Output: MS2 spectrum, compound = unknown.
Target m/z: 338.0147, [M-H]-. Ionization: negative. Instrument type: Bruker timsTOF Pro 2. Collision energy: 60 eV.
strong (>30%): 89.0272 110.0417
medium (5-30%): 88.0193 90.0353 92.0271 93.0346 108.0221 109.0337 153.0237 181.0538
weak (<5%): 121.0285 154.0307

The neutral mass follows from [M-H]- as 338.0147 + 1.0073 = 339.0220 Da.
107 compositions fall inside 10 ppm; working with C14H10FNO6S (+2.0 ppm; RDBE 10).
Subformula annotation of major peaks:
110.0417 C6H5FN-, loss of C8H4O6S
108.0221 C6H4O2-, loss of C8H5FNO4S
93.0346 C6H5O-, loss of C8H4FNO5S
92.0271 C6H4O-, loss of C8H5FNO5S
90.0353 C6H4N-, loss of C8H5FO6S
89.0272 C6H3N-, loss of C8H6FO6S
88.0193 C6H2N-, loss of C8H7FO6S
Fragment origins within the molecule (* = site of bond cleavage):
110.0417 *Nc1ccc(*)cc1F
Record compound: 4-(1,3-dioxaindane-5-sulfonamido)-3-fluorobenzoic acid [C14H10FNO6S] O=C(O)c1ccc(NS(=O)(=O)c2ccc3c(c2)OCO3)c(F)c1
